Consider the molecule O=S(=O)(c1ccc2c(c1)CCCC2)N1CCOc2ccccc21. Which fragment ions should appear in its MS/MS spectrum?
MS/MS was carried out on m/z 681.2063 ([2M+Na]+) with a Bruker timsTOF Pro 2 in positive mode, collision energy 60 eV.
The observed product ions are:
over 30%: m/z 154.0760; 352.0976
5 to 30%: m/z 106.0645; 134.0593; 135.0678; 154.0825; 218.0342; 219.0453; 342.0196
